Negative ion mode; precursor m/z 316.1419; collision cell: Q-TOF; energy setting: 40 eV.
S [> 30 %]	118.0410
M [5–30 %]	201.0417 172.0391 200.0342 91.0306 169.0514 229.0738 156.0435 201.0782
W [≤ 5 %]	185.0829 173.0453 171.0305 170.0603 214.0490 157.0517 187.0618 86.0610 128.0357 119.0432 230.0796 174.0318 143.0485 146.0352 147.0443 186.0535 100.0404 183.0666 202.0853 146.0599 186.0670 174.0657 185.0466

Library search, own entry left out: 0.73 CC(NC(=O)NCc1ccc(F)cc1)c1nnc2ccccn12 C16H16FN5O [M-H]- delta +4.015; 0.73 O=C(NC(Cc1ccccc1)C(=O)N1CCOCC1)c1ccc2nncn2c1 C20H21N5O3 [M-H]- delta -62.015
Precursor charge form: [M-H]-
Which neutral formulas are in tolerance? C15H19N5O3 (+1.2 ppm), C14H24ClN3O3 (-4.5 ppm), C13H16FN9 (-6.6 ppm), C10H25FN3O5P (-7.6 ppm); 31 CHNOPSFCl formulas within 10 ppm
What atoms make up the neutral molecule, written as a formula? C15H19N5O3
Composition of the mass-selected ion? C15H18N5O3-
Assign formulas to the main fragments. 201.0417 C9H5N4O2-, 169.0514 C9H5N4-, 118.0410 C6H4N3-
Functional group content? amide, pyridine, morpholine
Canonical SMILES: CCC(NC(=O)c1ccc2nncn2c1)C(=O)N1CCOCC1
Which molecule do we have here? N-[1-(morpholin-4-yl)-1-oxobutan-2-yl]-[1,2,4]triazolo[4,3-a]pyridine-6-carboxamide
